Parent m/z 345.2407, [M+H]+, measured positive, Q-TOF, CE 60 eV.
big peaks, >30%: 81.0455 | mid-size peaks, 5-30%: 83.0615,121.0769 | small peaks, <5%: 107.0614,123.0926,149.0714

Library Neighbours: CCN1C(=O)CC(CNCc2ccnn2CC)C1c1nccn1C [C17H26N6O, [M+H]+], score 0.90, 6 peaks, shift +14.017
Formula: C18H28N6O
Groups: lactam; secondary amine; imidazole; pyrazole
Smiles: CCN1C(=O)CC(CNCc2ccnn2C(C)C)C1c1nccn1C
